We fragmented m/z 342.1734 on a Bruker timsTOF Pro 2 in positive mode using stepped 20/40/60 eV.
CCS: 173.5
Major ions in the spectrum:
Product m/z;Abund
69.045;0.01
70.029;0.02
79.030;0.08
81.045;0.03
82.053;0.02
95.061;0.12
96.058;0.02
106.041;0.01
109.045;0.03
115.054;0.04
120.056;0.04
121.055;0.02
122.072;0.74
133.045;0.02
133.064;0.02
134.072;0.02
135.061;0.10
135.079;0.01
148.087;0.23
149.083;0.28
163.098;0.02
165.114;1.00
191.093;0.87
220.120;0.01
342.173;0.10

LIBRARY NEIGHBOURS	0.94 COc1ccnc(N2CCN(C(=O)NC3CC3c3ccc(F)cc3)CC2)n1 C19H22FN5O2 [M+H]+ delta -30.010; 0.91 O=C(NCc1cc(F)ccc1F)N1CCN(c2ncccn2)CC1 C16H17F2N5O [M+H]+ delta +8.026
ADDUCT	[M+H]+
NEUTRAL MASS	341.1652
FORMULA	C18H20FN5O
DIAGNOSTIC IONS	109.045 = fluorobenzyl
GROUPS	urea; benzene ring; piperazine; aryl fluoride
SMILES	O=C(NC1CC1c1ccc(F)cc1)N1CCN(c2cnccn2)CC1
NAME	N-[(1R,2S)-2-(4-fluorophenyl)cyclopropyl]-4-(pyrazin-2-yl)piperazine-1-carboxamide
